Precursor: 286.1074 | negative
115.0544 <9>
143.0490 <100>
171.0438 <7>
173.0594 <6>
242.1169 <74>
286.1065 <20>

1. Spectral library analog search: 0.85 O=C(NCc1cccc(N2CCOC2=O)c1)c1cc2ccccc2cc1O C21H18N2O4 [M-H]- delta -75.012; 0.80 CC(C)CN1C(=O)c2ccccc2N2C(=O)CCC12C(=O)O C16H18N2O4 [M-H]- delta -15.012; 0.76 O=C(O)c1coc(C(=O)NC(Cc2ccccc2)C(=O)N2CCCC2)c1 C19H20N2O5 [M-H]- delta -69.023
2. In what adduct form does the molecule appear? [M-H]-
3. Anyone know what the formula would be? C16H17NO4
4. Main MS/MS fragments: 242.1169 C15H16NO2-, 173.0594 C11H9O2-, 171.0438 C11H7O2-, 143.0490 C10H7O-, 115.0544 C9H7-
5. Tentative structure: CC(C)C(NC(=O)c1cc2ccccc2cc1O)C(=O)O
6. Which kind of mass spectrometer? Orbitrap ID-X
7. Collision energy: NCE 20/30/60 merged
